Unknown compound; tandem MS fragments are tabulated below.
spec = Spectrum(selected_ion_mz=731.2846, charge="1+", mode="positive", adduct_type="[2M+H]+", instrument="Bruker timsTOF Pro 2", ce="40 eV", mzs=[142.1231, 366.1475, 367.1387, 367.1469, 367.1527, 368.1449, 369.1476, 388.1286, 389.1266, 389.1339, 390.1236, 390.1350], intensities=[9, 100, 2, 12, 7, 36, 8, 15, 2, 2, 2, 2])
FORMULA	C19H24ClNO4
SMILES	O1CCCOc2c(Cl)cc(CC(=O)N3CCCC4COCCC43)cc21
NAME	2-(9-chloro-3,4-dihydro-2H-1,5-benzodioxepin-7-yl)-1-{octahydro-1H-pyrano[4,3-b]pyridin-1-yl}ethan-1-one
